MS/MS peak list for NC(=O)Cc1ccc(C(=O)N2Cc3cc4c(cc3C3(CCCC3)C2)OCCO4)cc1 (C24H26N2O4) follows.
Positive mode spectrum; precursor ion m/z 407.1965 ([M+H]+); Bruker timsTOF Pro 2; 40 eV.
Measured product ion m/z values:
intense: [149.0605 [C9H9O2+]	162.0559 [C9H8NO2+]]
moderate: [119.0496 [C8H7O+]	145.0291 [C9H5O2+]	407.1966 [C24H27N2O4+]]
faint: [91.0545 [C7H7+]	229.1226 [C15H17O2+]]
CCS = 205.1
